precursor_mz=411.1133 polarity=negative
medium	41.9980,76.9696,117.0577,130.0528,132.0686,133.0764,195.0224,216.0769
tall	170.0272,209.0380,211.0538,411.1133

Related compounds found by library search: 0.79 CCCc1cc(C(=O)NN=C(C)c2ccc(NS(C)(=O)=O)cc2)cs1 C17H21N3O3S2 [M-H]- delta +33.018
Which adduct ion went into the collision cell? [M-H]-
Assigned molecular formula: C20H20N4O4S
Substructure-indicative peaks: 41.9980 = cyanate
Structure, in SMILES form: CC(=NNC(=O)c1c(-c2ccccc2)noc1C)c1ccc(NS(C)(=O)=O)cc1
MS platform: Orbitrap ID-X
Energy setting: merged NCE 20/45/60
